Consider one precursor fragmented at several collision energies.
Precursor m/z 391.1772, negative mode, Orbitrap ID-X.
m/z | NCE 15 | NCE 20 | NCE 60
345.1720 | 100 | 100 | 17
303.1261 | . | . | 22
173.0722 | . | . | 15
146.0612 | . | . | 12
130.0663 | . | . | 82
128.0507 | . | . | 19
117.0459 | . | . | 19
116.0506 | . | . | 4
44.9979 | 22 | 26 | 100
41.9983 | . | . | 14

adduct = [M+HCOO]-
formula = C21H22N4O
smiles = CC(C)n1cnc2cc(CNC(=O)Cc3c[nH]c4ccccc34)ccc21
name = 2-(1H-INDOL-3-YL)-N-{[1-(PROPAN-2-YL)-1H-1,3-BENZODIAZOL-5-YL]METHYL}ACETAMIDE
